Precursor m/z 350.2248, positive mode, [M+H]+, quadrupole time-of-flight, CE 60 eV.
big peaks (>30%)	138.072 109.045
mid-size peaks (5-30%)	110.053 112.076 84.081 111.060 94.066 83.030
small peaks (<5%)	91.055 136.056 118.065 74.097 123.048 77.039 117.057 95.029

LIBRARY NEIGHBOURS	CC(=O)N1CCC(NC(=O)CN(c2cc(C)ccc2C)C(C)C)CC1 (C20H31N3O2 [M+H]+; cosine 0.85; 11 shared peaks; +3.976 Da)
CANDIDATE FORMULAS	C21H32ClNO (+0.8 ppm), C12H28FN9S (+0.8 ppm), C17H33FNO3P (-2.0 ppm), C19H28FN3O2 (+2.8 ppm), C17H36NO2PS (-8.3 ppm); 22 CHNOPSFCl formulas within 10 ppm
FORMULA	C19H28FN3O2
FRAGMENTS	138.072 C8H9FN+, 112.076 C6H10NO+, 110.053 C7H7F+, 109.045 C7H6F+, 84.081 C5H10N+
DIAGNOSTIC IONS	109.045 = fluorobenzyl; 84.081 = tetrahydropyridinium (piperidine type)
SMILES	Cc1cc(NCC(=O)N2CCC(C(=O)N(C)C(C)C)CC2)ccc1F
